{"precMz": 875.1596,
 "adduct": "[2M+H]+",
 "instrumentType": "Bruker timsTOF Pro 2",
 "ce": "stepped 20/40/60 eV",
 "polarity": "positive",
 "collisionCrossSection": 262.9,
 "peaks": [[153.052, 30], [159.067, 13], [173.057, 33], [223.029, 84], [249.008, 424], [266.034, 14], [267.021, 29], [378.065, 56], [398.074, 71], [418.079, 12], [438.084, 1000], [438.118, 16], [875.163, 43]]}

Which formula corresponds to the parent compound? C18H14F3N5O3S. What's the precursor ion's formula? C36H29F6N10O6S2+. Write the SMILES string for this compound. c1cccc2c1-n1nc(C(=O)NCCc3ccc(C(F)(F)F)cc3)nc1NS2(=O)=O.
